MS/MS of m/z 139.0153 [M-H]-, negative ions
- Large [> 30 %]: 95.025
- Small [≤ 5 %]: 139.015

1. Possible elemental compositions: C5H4N2O3 (+2.7 ppm), C3H6F2N2S (+4.3 ppm)
2. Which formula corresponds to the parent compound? C5H4N2O3
3. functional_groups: carboxylic acid; pyrimidine
4. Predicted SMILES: O=C(O)c1cnc[nH]c1=O
5. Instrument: Orbitrap ID-X
6. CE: NCE 30%
